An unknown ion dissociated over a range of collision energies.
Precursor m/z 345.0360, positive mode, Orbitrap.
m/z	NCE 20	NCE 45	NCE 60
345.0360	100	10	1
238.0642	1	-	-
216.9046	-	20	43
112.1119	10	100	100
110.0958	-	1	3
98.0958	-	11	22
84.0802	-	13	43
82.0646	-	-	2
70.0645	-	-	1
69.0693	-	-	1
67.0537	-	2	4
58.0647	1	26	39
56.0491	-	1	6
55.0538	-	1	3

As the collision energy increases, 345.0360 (C14H19BrClN2O+) gives way to 112.1119 (C7H14N+) as the dominant ion.
1. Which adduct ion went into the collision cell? [M+H]+
2. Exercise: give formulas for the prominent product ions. 216.9046 C7H3BrClO+; 112.1119 C7H14N+; 98.0958 C6H12N+; 84.0802 C5H10N+; 58.0647 C3H8N+
3. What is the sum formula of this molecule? C14H18BrClN2O
4. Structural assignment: C1CCC(CNC(=O)c2cc(Br)ccc2Cl)N1CC
